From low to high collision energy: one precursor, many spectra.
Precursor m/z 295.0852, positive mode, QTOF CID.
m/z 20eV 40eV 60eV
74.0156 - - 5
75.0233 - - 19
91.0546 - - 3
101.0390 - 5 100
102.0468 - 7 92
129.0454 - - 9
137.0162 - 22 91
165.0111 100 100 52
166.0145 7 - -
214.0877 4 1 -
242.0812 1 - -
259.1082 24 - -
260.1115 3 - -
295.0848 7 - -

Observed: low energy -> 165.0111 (C9H6ClO+) base peak; high energy -> 101.0390 (C8H5+) base peak.
Adduct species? [M+H]+
What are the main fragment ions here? 259.1082 C14H15N2O3+, 165.0111 C9H6ClO+, 137.0162 C8H6Cl+, 102.0468 C8H6+, 101.0390 C8H5+
Formula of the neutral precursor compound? C14H15ClN2O3
Putative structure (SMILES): NC(=O)C1CC(O)CN1Cc1c(Cl)oc2ccccc12
